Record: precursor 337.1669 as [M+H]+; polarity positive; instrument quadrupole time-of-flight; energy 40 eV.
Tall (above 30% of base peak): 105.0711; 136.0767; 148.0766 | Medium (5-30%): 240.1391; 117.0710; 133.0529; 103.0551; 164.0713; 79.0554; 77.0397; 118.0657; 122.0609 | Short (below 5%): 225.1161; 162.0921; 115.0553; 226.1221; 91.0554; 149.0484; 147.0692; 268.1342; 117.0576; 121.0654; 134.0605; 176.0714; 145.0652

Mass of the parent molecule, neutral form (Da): 336.1586
Ion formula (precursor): C19H21N4O2+
Peak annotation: 240.1391 C16H18NO+; 148.0766 C9H10NO+; 136.0767 C8H10NO+; 133.0529 C6H5N4+; 105.0711 C8H9+
The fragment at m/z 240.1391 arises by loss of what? C3H3N3O
Which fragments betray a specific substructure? 77.0397 = phenyl
Proposed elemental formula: C19H20N4O2
Q: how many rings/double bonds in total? 12
Any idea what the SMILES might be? N(CCc1ccccc1)(C(=O)Cn1cncn1)c1ccc(OC)cc1
